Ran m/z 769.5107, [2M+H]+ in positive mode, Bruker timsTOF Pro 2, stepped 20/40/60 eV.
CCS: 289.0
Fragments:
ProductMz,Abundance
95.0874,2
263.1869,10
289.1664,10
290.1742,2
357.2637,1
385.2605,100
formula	C22H32N4O2
rdbe	9
smiles	Cn1cncc1C1CN(C(=O)C(C2CC2)C2CC2)CC1CNC(=O)C1(C)CC1
